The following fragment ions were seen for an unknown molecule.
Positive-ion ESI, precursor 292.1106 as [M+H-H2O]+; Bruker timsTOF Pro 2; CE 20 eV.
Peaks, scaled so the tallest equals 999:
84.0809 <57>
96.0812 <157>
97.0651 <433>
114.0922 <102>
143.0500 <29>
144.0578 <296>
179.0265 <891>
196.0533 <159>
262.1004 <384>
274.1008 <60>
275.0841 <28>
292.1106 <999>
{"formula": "C16H20ClNO3", "smiles": "C(=O)(NCC1(O)CCOCC1)C1CC1c1ccccc1Cl"}
